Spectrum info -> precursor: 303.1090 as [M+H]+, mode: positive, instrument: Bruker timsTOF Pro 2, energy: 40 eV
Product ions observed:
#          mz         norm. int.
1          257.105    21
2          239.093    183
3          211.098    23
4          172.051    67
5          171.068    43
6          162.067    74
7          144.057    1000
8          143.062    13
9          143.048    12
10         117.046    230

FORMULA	C14H14N4O4
SMILES	O=C(NC1CCOC1C(=O)O)c1cccc(-n2cccn2)n1
